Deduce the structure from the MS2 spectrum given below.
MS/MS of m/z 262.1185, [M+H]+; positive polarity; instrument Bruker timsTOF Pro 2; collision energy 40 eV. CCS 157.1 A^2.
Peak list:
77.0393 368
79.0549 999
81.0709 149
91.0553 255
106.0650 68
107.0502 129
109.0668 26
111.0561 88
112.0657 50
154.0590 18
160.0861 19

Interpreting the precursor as [M+H]+ gives M = 262.1185 - 1.0073, i.e. 261.1112 Da.
16 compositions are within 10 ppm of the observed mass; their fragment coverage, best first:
C13H15N3O3 -0.5 ppm, 99%
C7H16N7O2P +3.5 ppm, 99%
C10H16FN3O4 -4.8 ppm, 99%
C11H12FN7 -10.0 ppm, 98%
Fragment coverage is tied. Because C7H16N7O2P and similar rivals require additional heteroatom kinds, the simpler C13H15N3O3 is chosen (-0.5 ppm; RDBE 8).
So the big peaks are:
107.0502 C7H7O+, loss of C6H9N3O2
91.0553 C7H7+, loss of C6H9N3O3
81.0709 C6H9+, loss of C7H7N3O3
79.0549 C6H7+, loss of C7H9N3O3
77.0393 C6H5+, loss of C7H11N3O3
These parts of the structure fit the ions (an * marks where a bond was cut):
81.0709 *C1CC=CCC1*
79.0549 *C1CC=CCC1*
77.0393 *C1CC=CCC1*
So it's CCc1nc(CN2C(=O)C3CC=CCC3C2=O)no1, which fits C13H15N3O3.
